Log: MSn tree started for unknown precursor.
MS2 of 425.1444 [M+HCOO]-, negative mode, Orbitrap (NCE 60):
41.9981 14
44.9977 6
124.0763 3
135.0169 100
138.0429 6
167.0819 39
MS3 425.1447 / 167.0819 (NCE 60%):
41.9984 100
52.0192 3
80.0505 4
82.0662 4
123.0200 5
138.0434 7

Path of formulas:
C19H20F3N4O4-, minus C11H9F3N2O2 gives C8H11N2O2-
1. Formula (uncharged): C18H19F3N4O2
2. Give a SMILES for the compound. CNC(=O)C1(NC(=O)c2cccc(-n3nccc3C(F)(F)F)c2)CCCC1
